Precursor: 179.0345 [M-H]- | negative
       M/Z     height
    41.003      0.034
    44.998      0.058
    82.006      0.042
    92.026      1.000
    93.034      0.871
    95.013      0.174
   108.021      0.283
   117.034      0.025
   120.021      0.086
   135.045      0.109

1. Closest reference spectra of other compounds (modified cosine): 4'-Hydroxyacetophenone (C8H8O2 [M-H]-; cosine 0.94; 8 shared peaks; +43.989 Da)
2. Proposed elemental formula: C9H8O4
3. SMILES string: CC(=O)c1ccc(O)c(C(=O)O)c1
4. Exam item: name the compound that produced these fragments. 5-Acetylsalicylic acid
5. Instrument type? Orbitrap ID-X
6. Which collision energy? NCE 60
